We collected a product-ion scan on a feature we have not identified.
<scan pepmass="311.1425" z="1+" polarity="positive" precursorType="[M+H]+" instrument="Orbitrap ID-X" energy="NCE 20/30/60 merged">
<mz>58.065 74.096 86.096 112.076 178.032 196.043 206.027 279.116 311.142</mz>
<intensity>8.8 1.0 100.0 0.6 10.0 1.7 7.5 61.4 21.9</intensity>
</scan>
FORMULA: C15H22N2O3S
SMILES: CCN(CC)CC(=O)Nc1sc2c(c1C(=O)OC)CCC2
NAME: methyl 2-{[(diethylamino)acetyl]amino}-5,6-dihydro-4H-cyclopenta[b]thiophene-3-carboxylate
